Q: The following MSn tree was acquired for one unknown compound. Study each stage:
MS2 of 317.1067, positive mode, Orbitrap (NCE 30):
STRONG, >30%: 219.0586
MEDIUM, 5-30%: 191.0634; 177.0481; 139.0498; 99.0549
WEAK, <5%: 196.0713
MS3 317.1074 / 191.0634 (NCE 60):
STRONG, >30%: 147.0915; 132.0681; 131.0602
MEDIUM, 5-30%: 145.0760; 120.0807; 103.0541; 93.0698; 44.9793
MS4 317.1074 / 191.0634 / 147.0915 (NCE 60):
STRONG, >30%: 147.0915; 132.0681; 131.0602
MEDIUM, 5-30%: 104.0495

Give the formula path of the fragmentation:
C15H17N4O2S+, minus C5H6N2O2 gives C10H11N2S+, minus CS gives C9H11N2+
Adduct	[M+H]+
Formula	C15H16N4O2S
Smiles	Cc1cc(NC(=O)CSc2nc3cc(C)c(C)cc3[nH]2)no1
